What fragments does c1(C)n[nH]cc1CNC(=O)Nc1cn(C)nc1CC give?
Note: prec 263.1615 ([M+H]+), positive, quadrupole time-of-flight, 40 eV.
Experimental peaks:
below 5%: 81.0456 82.0660 83.0614 97.0404 111.0562 135.0561 136.0527 | 5-30%: 95.0614 109.0772 137.0590 | above 30% of base peak: 124.0516 152.0826
Ion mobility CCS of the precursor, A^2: 165.2
